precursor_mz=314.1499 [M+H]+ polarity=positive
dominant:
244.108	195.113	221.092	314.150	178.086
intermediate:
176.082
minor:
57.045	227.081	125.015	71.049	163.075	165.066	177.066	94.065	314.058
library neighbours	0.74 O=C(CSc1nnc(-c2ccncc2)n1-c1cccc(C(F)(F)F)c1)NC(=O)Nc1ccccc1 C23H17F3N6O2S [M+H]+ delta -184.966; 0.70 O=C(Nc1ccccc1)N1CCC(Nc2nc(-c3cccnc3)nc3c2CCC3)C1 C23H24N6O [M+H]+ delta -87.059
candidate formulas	C17H19N3O3 (-0.1 ppm), C9H21ClFN7O2 (-1.0 ppm), C10H19N9OS (-2.2 ppm), C10H25ClN5O2P (-2.6 ppm), C12H20ClN7O (+2.7 ppm); 17 CHNOPSFCl formulas within 5 ppm
formula	C17H19N3O3
smiles	COc1ccc(C(C)=NNC(=O)Nc2ccccc2)c(OC)c1
instrument	Orbitrap ID-X
collision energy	20% (normalized)
